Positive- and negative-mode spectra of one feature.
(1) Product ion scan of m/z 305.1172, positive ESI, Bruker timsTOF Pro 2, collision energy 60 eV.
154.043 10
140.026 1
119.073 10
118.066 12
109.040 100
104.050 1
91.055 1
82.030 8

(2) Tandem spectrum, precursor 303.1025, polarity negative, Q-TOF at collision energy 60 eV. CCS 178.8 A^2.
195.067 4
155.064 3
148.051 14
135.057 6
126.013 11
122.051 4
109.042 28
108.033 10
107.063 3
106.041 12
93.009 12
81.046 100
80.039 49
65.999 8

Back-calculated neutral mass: 304.1099 from 305.1172 as [M+H]+, 304.1098 from 303.1025 as [M-H]-.
{"formula": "C15H17ClN4O", "fragments": "from the [M-H]- precursor, 148.051 C7H6N3O-; 106.041 C5H4N3-; 93.009 C4HN2O-; 81.046 C4H5N2-; 80.039 C4H4N2-", "smiles": "Cc1[nH]ncc1C(=O)N1CCN(c2cccc(Cl)c2)CC1"}
